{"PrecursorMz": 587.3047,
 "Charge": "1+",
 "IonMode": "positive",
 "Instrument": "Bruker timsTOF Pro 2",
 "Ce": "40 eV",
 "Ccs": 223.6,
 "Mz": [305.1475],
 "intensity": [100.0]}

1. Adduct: [2M+Na]+
2. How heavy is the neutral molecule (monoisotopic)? 282.1580
3. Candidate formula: C14H22N2O4
4. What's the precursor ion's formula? C28H44N4NaO8+
5. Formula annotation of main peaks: 305.1475 C14H22N2NaO4+
